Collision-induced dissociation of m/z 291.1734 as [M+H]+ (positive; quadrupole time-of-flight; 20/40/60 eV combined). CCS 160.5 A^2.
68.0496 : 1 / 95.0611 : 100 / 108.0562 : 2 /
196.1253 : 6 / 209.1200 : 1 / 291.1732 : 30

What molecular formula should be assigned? C14H19FN6
Substructures: tertiary amine, pyrrolidine, pyrazole, pyrimidine
2D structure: Cn1nccc1CN1CC(F)CC1CNc1ncccn1
